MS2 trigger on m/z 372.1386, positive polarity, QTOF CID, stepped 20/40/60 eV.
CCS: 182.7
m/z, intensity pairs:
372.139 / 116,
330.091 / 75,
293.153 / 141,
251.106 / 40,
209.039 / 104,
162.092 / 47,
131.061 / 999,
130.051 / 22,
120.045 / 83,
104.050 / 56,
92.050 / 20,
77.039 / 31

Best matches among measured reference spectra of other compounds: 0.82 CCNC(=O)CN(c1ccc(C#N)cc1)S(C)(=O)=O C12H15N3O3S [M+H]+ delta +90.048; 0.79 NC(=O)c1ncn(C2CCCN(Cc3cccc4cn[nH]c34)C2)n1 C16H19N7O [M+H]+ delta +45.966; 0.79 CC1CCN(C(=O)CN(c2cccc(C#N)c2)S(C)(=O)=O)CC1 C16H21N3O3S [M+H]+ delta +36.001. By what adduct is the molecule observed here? [M+H]+. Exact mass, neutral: 371.1304. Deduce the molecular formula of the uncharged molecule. C19H21N3O3S. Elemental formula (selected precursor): C19H22N3O3S+. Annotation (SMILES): CC(C)N(C(=O)CN(c1cccc(C#N)c1)S(C)(=O)=O)c1ccccc1.
